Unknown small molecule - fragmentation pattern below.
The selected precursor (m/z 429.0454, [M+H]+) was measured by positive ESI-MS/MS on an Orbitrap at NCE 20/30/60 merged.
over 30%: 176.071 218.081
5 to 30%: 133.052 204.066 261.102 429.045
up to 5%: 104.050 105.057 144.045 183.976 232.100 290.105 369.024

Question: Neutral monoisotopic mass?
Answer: 428.0372
Question: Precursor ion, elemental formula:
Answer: C20H18BrN2O4+
Question: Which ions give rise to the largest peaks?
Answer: 261.102 C17H13N2O+; 218.081 C12H12NO3+; 204.066 C11H10NO3+; 176.071 C10H10NO2+; 133.052 C8H7NO+
Question: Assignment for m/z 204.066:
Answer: C11H10NO3+
Question: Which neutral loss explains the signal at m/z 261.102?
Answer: C3H5BrO3
Question: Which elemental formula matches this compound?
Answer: C20H17BrN2O4
Question: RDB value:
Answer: 13
Question: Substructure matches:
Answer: ester; amide; methoxy; benzene ring; pyridine; aryl bromide
Question: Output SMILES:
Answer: COC(=O)c1cc(OCC(=O)Nc2ccc(Br)cc2)c2cc(C)ccc2n1
